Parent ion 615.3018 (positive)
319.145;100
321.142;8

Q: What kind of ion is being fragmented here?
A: [2M+Na]+
Q: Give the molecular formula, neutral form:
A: C15H24N2O2S
Q: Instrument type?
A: Bruker timsTOF Pro 2
Q: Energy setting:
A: stepped 20/40/60 eV
Q: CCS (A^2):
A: 244.8
